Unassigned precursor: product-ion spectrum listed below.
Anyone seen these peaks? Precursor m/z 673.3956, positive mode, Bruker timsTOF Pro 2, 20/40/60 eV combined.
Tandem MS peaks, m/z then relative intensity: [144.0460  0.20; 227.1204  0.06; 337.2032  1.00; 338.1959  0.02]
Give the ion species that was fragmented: [2M+H]+. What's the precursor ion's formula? C40H49N8O2+. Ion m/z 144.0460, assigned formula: C9H6NO+. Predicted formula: C20H24N4O. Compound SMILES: CC(C)c1nccn1C1CCCN(C(=O)c2ccc3cc[nH]c3c2)C1.
